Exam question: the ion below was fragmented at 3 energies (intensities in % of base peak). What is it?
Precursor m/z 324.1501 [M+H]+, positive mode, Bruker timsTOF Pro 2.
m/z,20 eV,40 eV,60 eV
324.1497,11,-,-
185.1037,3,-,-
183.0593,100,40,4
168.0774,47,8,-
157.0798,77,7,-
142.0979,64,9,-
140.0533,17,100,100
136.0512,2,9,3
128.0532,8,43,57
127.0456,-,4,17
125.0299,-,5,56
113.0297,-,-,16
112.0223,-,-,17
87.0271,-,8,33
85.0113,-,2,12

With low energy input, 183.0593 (C8H11N2OS+) is the prominent product ion; with high energy input, 140.0533 (C7H10NS+) is.
Fragments	183.0593 C8H11N2OS+; 168.0774 C7H10N3O2+; 157.0798 C7H13N2S+; 142.0979 C6H12N3O+; 140.0533 C7H10NS+; 128.0532 C6H10NS+; 127.0456 C6H9NS+; 125.0299 C6H7NS+
Formula	C14H21N5O2S
Smiles	CCc1cnc(CCNC(=O)Nc2cnn(CCOC)c2)s1
Name	3-[2-(5-ethyl-1,3-thiazol-2-yl)ethyl]-1-[1-(2-methoxyethyl)-1H-pyrazol-4-yl]urea
